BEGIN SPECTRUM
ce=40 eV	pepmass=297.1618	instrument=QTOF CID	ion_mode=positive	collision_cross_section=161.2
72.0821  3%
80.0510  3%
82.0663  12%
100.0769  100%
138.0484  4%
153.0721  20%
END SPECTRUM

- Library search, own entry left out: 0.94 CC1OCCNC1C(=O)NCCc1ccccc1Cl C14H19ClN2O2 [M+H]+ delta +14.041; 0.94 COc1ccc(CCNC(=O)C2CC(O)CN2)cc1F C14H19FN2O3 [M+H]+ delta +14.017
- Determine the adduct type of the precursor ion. [M+H]+
- Anyone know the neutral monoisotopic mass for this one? 296.1536
- So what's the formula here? C15H21FN2O3
- Can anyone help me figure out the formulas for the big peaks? 153.0721 C9H10FO+, 138.0484 C8H7FO+, 100.0769 C5H10NO+, 82.0663 C5H8N+, 72.0821 C4H10N+
- Substructure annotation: amide, methoxy, secondary amine, benzene ring, morpholine, aryl fluoride
- SMILES: COc1ccc(CCNC(=O)C2NCCOC2C)cc1F
